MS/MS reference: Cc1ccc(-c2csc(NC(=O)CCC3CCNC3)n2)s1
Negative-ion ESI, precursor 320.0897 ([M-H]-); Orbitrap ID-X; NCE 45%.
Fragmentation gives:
s (30-100%) at m/z 166.098; 195.005 [C8H7N2S2-].
m (5-30%) at m/z 193.997 [C8H6N2S2-]; 71.991; 320.089 [C15H18N3OS2-]; 57.975.
w (0-5%) at m/z 70.983.
